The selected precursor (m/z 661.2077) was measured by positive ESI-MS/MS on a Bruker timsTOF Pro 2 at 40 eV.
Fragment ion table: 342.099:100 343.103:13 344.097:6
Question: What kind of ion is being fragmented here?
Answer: [2M+Na]+
Question: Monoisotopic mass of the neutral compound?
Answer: 319.1088
Question: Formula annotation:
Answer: C16H18ClN3O2
